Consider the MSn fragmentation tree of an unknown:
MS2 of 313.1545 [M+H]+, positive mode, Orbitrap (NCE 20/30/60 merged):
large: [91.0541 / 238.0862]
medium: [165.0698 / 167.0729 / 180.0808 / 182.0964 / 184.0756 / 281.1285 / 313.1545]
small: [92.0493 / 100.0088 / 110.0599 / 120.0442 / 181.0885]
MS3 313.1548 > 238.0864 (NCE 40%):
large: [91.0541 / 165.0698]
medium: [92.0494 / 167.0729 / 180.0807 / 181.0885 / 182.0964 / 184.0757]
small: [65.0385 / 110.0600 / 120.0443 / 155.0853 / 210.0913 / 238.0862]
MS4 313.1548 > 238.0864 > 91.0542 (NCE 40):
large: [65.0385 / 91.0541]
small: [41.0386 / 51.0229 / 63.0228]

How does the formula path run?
C18H21N2O3+ -(C3H9NO)-> C15H12NO2+ -(C8H5NO2)-> C7H7+
Anyone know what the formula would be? C18H20N2O3. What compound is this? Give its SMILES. COCCNC(=O)c1cccc(NC(=O)Cc2ccccc2)c1.
